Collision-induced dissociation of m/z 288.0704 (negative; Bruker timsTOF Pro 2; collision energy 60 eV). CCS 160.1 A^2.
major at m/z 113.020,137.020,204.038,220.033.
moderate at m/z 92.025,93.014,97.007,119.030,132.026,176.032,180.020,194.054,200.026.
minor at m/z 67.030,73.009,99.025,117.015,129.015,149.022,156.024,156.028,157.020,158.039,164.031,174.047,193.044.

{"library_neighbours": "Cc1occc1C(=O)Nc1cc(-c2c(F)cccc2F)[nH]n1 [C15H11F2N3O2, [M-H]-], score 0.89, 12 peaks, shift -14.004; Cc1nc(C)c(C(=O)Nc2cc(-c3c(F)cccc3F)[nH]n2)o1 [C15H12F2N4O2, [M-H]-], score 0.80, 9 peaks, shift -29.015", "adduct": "[M-H]-", "formula": "C13H9F2N5O", "precursor_ion": "C13H8F2N5O-", "fragments": "220.033 C10H4F2N3O-; 204.038 C10H4F2N3-; 113.020 C6H3F2-", "name": "N-[3-(2,3-difluorophenyl)-1H-pyrazol-5-yl]-1H-pyrazole-3-carboxamide", "smiles": "N(C(=O)c1cc[nH]n1)c1cc(-c2cccc(F)c2F)n[nH]1"}
